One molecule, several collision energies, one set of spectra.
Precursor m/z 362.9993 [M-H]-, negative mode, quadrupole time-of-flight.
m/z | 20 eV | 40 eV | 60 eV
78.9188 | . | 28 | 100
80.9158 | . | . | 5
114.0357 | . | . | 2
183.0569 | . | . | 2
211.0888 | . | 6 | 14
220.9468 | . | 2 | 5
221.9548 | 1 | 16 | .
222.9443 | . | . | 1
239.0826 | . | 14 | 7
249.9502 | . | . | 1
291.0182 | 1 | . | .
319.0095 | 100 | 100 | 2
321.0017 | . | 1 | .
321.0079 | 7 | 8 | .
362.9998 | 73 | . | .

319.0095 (C14H12BrN2O2-) dominates at low energy and 78.9188 (Br-) at high energy.
Question: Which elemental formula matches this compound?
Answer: C15H13BrN2O4
Question: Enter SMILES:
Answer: O=C(O)C1CCCN1C(=O)c1cc(=O)c2cc(Br)ccc2[nH]1
